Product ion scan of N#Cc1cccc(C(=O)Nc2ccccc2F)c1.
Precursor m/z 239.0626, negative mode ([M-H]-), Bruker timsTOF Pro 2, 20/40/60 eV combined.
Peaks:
102.035/13
118.030/12
191.061/4
219.057/100
239.064/10
CCS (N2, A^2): 151.3
